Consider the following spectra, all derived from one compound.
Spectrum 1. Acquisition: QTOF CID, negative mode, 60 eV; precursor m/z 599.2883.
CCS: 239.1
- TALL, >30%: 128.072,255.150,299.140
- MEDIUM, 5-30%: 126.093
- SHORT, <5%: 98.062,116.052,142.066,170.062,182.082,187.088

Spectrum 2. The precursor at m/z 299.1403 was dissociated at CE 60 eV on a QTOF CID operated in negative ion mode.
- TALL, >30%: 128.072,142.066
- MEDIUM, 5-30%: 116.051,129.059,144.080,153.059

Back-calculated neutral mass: 300.1478 from 599.2883 as [2M-H]-, 300.1476 from 299.1403 as [M-H]-.
Predicted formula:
C17H20N2O3
For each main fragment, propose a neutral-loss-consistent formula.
from the [2M-H]- precursor, 299.140 C17H19N2O3-; 255.150 C16H19N2O-; 187.088 C11H11N2O-; 128.072 C6H10NO2-; 126.093 C7H12NO-
What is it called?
1-[3-(1H-indol-3-yl)propanoyl]-3-methylpyrrolidine-3-carboxylic acid
Annotated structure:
CC1(C(=O)O)CCN(C(=O)CCc2c[nH]c3ccccc23)C1
